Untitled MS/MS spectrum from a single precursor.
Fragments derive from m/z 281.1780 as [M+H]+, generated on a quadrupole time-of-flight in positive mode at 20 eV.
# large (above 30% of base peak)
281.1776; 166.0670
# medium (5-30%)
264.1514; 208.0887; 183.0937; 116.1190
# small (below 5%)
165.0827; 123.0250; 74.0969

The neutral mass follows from [M+H]+ as 281.1780 - 1.0073 = 280.1707 Da.
Of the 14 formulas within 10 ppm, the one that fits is C14H21FN4O (+2.8 ppm, RDBE 6).
Key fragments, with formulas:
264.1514 C14H19FN3O+, loss of ammonia (H3N)
208.0887 C10H11FN3O+, loss of C4H11N
166.0670 C9H9FNO+, loss of C5H13N3
123.0250 C7H4FO+, loss of C7H18N4
116.1190 C5H14N3+, loss of C9H8FNO
What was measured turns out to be CC(C)CNC(N)=NCCNC(=O)c1ccc(F)cc1, i.e. C14H21FN4O.
